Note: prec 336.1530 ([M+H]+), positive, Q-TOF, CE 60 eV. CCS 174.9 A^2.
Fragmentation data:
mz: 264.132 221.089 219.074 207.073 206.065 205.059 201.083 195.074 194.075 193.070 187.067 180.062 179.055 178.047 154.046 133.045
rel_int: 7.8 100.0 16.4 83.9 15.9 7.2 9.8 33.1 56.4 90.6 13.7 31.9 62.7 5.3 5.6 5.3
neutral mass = 335.1445
formula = C17H19F2N3O2
rdbe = 9
groups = amide; alcohol; aniline nitrogen; benzene ring; pyridine; piperazine; aryl fluoride
smiles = Cc1cc(N2CCN(C(=O)C(C)O)CC2)c2ccc(F)c(F)c2n1
name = 1-[4-(7,8-difluoro-2-methylquinolin-4-yl)piperazin-1-yl]-2-hydroxypropan-1-one
